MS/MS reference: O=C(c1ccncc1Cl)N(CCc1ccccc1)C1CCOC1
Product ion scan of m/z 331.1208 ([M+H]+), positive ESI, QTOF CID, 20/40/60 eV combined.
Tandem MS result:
77.039 9
78.034 10
79.054 9
103.054 8
105.070 52
113.003 17
114.011 67
139.990 3
140.998 2
190.123 4
261.079 3
331.121 100
Ion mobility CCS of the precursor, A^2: 174.3
